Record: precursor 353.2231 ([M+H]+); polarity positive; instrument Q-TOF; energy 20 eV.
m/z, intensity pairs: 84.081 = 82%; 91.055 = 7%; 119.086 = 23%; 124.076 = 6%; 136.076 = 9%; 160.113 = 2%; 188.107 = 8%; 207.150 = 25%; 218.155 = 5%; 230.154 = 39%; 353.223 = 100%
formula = C22H28N2O2
name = 1-{4-[(3-methoxyphenyl)amino]piperidin-1-yl}-2-phenylbutan-1-one
smiles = CCC(C(=O)N1CCC(Nc2cccc(OC)c2)CC1)c1ccccc1
